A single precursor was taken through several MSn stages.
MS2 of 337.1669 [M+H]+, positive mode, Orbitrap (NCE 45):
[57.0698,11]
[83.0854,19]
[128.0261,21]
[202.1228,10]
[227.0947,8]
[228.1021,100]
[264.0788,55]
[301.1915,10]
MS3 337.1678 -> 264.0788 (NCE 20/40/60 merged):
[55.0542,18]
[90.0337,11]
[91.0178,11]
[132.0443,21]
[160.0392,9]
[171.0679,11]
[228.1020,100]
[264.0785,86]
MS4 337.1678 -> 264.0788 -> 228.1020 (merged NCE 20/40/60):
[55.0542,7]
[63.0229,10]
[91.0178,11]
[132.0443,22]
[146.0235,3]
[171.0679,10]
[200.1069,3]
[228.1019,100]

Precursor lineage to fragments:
C18H26ClN2O2+ -(C4H11N)-> C14H15ClNO2+ -(ClH)-> C14H14NO2+
Which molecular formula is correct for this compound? C18H25ClN2O2. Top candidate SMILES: CC(C)CNC(=O)c1ccc(Cl)c(NC(=O)CC2CCCC2)c1. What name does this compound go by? 4-chloro-3-[(cyclopentylacetyl)amino]-N-isobutylbenzamide.
